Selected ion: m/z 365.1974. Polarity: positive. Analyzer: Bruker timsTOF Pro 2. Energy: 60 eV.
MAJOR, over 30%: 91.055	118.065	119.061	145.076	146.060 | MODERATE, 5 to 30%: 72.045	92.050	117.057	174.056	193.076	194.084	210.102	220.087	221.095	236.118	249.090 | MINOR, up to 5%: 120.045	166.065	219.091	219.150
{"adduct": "[M+H]+", "neutral_mass": "364.1899", "precursor_ion": "C21H25N4O2+", "fragments": "220.087 C14H10N3+, 174.056 C10H8NO2+, 146.060 C9H8NO+, 145.076 C9H9N2+, 119.061 C7H7N2+, 118.065 C8H8N+, 117.057 C8H7N+, 92.050 C6H6N+", "formula": "C21H24N4O2", "groups": "amide, benzene ring, imidazole", "smiles": "CCN(CC)C(=O)c1cccc(NC(=O)C(C)n2cnc3ccccc32)c1"}
